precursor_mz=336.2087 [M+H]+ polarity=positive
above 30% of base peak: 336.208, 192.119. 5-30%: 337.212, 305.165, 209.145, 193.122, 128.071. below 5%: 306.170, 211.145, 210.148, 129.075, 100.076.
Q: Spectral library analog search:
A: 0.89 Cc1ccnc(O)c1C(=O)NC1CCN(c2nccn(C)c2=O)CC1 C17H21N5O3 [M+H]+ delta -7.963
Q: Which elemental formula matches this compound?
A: C18H26FN3O2
Q: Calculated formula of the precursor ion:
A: C18H27FN3O2+
Q: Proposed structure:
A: CNC(=O)CCCC(=O)NC1CCCN(c2cc(C)ccc2F)C1
Q: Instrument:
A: Bruker timsTOF Pro 2
Q: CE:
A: 20 eV
Q: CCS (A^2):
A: 181.4
